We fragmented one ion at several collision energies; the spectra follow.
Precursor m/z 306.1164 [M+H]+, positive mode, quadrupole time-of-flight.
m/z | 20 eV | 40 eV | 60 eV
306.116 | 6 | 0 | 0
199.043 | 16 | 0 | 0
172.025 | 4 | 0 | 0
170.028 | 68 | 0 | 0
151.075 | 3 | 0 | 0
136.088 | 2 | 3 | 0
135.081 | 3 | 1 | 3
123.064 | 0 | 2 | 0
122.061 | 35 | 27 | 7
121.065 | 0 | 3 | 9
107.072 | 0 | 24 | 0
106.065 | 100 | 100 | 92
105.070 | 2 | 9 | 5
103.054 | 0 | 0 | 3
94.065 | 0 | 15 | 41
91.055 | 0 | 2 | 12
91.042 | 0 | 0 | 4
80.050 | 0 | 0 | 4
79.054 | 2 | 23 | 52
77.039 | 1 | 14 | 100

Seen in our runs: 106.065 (C7H8N+) tops the low-energy scan, 77.039 (C6H5+) tops the high-energy scan.
FRAGMENTS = 199.043 C9H11O3S+, 170.028 C7H8NO2S+, 106.065 C7H8N+, 94.065 C6H8N+, 91.055 C7H7+, 79.054 C6H7+, 77.039 C6H5+
FORMULA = C16H19NO3S
SMILES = COc1cc(C)c(C)cc1S(=O)(=O)Nc1ccc(C)cc1
